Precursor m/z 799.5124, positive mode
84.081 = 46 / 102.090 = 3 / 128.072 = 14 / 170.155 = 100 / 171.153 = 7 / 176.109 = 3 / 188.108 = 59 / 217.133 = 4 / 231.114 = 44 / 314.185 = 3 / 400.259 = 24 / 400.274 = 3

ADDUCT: [2M+H]+
FORMULA: C23H33N3O3
PRECURSOR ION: C46H67N6O6+
FRAGMENTS: 188.108 C12H14NO+, 170.155 C10H20NO+, 84.081 C5H10N+
SMILES: CCOc1cccc2[nH]cc(CCNC(=O)N3CCC(OC4CCCC4)CC3)c12
INSTRUMENT: Bruker timsTOF Pro 2
COLLISION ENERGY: 60 eV
CCS: 285.3
